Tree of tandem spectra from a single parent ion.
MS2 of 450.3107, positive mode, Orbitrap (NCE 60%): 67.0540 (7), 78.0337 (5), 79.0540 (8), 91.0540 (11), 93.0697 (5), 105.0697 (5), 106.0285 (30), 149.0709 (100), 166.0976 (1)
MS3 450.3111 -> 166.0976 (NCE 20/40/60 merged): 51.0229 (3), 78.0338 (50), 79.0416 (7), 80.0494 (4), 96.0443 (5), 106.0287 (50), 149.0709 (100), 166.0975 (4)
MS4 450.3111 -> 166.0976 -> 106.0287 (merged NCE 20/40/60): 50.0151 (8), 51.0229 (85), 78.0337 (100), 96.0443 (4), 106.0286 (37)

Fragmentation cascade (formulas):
C28H40N3O2+ -(C20H28O)-> C8H12N3O+ -(C2H8N2)-> C6H4NO+
- Selected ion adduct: [M+H]+
- What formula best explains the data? C28H39N3O2
- Connectivity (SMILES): CCC=CCC=CCC=CCC=CCC=CCCCC(=O)NCCNC(=O)c1cccnc1
- What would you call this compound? Nicodicosapent
